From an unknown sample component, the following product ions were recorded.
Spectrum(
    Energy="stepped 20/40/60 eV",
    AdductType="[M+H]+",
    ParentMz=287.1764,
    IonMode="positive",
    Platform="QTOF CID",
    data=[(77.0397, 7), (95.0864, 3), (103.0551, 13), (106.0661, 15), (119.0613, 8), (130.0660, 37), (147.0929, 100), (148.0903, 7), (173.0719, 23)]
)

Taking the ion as [M+H]+, the neutral mass is 287.1764 - 1.0073 = 286.1691 Da.
Q: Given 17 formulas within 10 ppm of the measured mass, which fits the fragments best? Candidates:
C10H22N8S +1.1 ppm, 68%
C17H22N2O2 +3.5 ppm, 96%
C12H20F2N6 -9.2 ppm, 68%
Chosen: C17H22N2O2. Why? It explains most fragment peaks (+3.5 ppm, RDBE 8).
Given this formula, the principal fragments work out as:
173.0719 C10H9N2O+, loss of C7H14O
147.0929 C9H11N2+, loss of C8H12O2
119.0613 C7H7N2+, loss of C10H16O2
103.0551 C8H7+, loss of C9H16N2O2
77.0397 C6H5+, loss of C11H18N2O2; phenyl
The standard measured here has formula C17H22N2O2 and structure C(Cc1noc(C2CCOC2C(C)C)n1)c1ccccc1.
Stereo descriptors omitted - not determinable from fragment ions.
